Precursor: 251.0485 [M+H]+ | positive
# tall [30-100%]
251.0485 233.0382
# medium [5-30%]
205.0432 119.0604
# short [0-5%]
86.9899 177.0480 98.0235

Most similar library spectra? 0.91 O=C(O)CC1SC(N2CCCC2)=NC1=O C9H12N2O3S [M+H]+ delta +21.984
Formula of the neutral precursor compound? C11H10N2O3S
Fragmentation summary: 233.0382 C11H9N2O2S+; 205.0432 C10H9N2OS+; 119.0604 C7H7N2+; 86.9899 C3H3OS+
functional_groups: carboxylic acid, aniline nitrogen, thioether, benzene ring
Structure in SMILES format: O=C(O)CC1SC(Nc2ccccc2)=NC1=O
Instrument: Orbitrap ID-X
Collision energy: 20% (normalized)
